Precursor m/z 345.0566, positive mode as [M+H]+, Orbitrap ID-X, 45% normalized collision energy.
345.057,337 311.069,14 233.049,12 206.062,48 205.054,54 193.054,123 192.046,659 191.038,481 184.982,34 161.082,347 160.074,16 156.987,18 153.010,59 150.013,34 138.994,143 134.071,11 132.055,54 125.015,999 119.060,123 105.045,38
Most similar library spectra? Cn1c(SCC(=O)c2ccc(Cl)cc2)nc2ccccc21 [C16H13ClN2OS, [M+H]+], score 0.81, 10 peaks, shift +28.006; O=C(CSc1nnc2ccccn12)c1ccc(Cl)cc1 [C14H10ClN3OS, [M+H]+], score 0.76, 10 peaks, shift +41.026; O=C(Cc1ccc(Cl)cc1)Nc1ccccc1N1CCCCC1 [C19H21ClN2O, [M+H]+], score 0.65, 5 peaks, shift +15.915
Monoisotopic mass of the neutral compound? 344.0499
Anyone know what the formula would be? C16H13ClN4OS
Which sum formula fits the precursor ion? C16H14ClN4OS+
Determine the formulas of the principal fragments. 192.046 C8H8N4S+; 191.038 C8H7N4S+; 161.082 C8H9N4+; 138.994 C7H4ClO+; 125.015 C7H6Cl+
What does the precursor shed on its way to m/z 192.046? C8H6ClO
Which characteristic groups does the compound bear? ketone, thioether, benzene ring, pyridine, aryl chloride
SMILES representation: Cn1c(SCC(=O)c2ccc(Cl)cc2)nnc1-c1cccnc1
